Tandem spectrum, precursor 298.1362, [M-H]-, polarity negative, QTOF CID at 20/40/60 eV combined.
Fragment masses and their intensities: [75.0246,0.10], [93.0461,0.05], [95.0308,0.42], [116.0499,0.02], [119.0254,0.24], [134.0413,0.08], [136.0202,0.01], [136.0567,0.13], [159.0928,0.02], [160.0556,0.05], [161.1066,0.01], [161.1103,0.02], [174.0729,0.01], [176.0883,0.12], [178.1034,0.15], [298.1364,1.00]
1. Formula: C17H18FN3O
2. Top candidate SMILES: CC1CC(c2cccc(F)c2)N(C(=O)Nc2cccnc2)C1
